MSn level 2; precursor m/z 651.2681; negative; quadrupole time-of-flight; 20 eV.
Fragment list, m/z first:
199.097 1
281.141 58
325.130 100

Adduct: [2M-H]-
Formula: C17H18N4O3
Smiles: C1CC1c1n[nH]c(-c2cccc(NC(=O)C3(C(=O)O)CCC3)c2)n1
Name: 1-{[3-(3-cyclopropyl-1H-1,2,4-triazol-5-yl)phenyl]carbamoyl}cyclobutane-1-carboxylic acid
